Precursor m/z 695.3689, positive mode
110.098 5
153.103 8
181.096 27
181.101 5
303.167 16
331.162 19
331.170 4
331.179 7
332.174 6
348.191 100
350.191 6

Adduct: [2M+H]+
Which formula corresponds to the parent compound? C16H24F3N3O2
Propose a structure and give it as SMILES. NC(=O)C12CCCC1CN(C(=O)NC(C1CCCC1)C(F)(F)F)C2
Which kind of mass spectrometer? Bruker timsTOF Pro 2
Energy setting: 20/40/60 eV combined
Collision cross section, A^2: 253.8
